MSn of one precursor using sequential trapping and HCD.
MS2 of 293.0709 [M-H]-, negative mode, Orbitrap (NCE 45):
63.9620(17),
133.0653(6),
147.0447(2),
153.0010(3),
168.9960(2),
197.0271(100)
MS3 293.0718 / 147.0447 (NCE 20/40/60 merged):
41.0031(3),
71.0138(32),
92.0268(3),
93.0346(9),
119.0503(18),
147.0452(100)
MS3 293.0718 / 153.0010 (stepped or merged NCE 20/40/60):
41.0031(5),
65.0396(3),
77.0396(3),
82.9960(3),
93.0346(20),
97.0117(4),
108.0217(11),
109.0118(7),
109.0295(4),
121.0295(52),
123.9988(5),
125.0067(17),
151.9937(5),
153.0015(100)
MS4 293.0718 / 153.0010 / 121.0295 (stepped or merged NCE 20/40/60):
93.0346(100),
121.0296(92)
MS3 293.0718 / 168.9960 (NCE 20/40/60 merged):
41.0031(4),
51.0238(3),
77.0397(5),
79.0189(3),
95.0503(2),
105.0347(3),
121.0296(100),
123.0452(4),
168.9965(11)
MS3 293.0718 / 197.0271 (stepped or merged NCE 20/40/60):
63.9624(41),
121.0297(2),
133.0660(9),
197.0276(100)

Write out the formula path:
C12H13N4O3S-, minus C5H8N4O gives C7H5O2S-, minus S gives C7H5O2-
C12H13N4O3S-, minus C5H8N4 gives C7H5O3S-
C12H13N4O3S-, minus C3H4N4 gives C9H9O3S-
Predicted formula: C12H14N4O3S. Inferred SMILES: O1CCCc2cc(S(=O)(=O)Nc3cnnn3C)ccc21. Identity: N-(1-methyl-1H-1,2,3-triazol-5-yl)-3,4-dihydro-2H-1-benzopyran-6-sulfonamide.
